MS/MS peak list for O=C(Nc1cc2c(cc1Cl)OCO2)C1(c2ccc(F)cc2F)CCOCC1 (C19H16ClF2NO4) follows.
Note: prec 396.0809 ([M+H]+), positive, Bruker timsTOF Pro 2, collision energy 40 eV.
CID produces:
127.0362:100%; 139.0360:9%; 141.0517:33%; 153.0518:49%; 167.0674:76%; 169.0466:7%; 179.0673:23%; 197.0779:34%
Ion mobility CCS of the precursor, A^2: 180.9
